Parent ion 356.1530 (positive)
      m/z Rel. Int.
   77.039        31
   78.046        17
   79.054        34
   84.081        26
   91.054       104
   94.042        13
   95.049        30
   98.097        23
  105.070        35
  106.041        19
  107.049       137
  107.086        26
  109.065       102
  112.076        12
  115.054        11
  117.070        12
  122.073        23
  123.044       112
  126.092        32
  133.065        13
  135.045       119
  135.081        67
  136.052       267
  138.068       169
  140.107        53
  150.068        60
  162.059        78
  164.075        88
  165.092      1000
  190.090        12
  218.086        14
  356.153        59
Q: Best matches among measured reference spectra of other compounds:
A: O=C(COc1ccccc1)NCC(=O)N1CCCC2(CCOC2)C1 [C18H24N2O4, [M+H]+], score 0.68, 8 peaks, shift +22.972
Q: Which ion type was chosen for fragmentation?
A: [M+H]+
Q: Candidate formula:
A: C17H25NO5S
Q: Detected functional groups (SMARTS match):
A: amide; sulfone; methoxy; benzene ring
Q: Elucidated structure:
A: CCN(C(=O)C(C)Oc1ccc(C)cc1OC)C1CCS(=O)(=O)C1
Q: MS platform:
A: Bruker timsTOF Pro 2
Q: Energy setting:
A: 20/40/60 eV combined
Q: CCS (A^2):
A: 183.9
